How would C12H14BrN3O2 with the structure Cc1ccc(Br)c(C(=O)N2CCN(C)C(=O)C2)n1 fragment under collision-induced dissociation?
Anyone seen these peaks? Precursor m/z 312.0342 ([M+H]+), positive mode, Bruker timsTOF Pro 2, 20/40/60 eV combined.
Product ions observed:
    90.0347/0.18 = C6H4N+
    91.0429/0.21 = C6H5N+
    142.9494/0.17
    169.9605/1.00 = C6H5BrN+
    187.9709/0.07
    196.9709/0.08 = C7H6BrN2+
    197.9555/0.40 = C7H5BrNO+
    215.9658/0.02
    240.9974/0.23 = C9H10BrN2O+
    255.0131/0.06 = C10H12BrN2O+
    268.0459/0.06 = C11H15BrN3+
    284.0399/0.03 = C11H15BrN3O+
    312.0348/0.64 = C12H15BrN3O2+
CCS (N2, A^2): 155.2
